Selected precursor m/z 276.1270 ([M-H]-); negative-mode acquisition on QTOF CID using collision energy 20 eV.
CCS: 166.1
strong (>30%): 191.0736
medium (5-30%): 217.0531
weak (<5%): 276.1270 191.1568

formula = C13H16FN5O
groups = urea; benzene ring; aryl fluoride
smiles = CC(C)NC(=O)NCc1nc(-c2ccc(F)cc2)n[nH]1
